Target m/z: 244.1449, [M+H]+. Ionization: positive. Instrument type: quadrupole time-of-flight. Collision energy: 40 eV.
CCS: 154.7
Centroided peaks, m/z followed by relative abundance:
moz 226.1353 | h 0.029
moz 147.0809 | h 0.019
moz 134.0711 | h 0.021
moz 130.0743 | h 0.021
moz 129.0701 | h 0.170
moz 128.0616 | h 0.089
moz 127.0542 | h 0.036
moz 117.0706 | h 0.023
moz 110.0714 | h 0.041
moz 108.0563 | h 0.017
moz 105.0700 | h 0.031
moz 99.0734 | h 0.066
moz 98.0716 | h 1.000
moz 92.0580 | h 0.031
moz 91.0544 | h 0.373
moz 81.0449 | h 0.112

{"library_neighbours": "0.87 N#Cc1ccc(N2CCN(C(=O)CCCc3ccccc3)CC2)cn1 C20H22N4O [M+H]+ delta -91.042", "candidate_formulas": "C14H17N3O (+1.9 ppm), C11H18FN3O2 (-2.8 ppm), C13H22ClNO (-5.6 ppm), C9H17F4N3 (+7.3 ppm); 8 CHNOPSFCl formulas within 10 ppm", "formula": "C14H17N3O", "precursor_ion": "C14H18N3O+", "diagnostic_ions": "91.0544 = benzyl/tropylium", "rdbe": "8", "smiles": "Cc1cc(NC(=O)CCCc2ccccc2)[nH]n1"}
